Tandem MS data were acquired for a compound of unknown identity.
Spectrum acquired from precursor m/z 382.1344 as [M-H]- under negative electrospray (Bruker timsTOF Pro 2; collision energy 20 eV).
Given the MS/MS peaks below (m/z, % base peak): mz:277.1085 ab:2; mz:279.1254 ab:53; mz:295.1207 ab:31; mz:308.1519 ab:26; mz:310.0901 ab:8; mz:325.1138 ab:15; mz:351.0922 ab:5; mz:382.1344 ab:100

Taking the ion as [M-H]-, the neutral mass is 382.1344 + 1.0073 = 383.1417 Da.
Accurate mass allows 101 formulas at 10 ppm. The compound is C19H21N5O2S (+0.2 ppm, 12 rings plus double bonds).
Can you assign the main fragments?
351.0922 C18H15N4O2S-, loss of methylamine (CH5N)
325.1138 C17H17N4OS-, loss of C2H3NO
279.1254 C16H15N4O-, loss of C3H5NOS
Fragmentation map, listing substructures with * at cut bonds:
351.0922 *C(=O)CSc1nc2nn(-c3ccccc3)c(=O)c-2c2n1CCCCC2
325.1138 *CSc1nc2nn(-c3ccccc3)c(=O)c-2c2n1CCCCC2
279.1254 *c1nc2nn(-c3ccccc3)c(=O)c-2c2n1CCCCC2
The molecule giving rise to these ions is CNC(=O)CSc1nc2nn(-c3ccccc3)c(=O)c-2c2n1CCCCC2 (C19H21N5O2S).
